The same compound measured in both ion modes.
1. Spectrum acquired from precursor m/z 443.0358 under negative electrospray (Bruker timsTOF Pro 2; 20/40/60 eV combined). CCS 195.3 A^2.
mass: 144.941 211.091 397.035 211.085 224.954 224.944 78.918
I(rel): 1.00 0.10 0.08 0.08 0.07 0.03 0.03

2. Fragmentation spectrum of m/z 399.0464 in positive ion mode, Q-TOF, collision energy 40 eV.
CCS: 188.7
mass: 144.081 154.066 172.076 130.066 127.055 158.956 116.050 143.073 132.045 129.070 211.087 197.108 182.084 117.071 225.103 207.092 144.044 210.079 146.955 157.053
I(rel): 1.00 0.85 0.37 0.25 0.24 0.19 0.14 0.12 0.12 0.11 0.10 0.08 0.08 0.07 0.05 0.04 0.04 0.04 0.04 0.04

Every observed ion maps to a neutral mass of 398.0376 from 443.0358 as [M+HCOO]-, 398.0391 from 399.0464 as [M+H]+.
Question: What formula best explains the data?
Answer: C18H15BrN4O2
Question: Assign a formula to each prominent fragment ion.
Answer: from the [M+HCOO]- precursor, 397.035 C18H14BrN4O2-, 211.091 C13H11N2O-, 144.941 C3H2BrN2-
Question: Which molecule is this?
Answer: 1'-{5-[(4-bromo-1H-pyrazol-1-yl)methyl]-1,2-oxazole-3-carbonyl}-1',2'-dihydrospiro[cyclopropane-1,3'-indole]
Question: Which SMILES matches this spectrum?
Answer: O=C(c1cc(Cn2cc(Br)cn2)on1)N1CC2(CC2)c2ccccc21
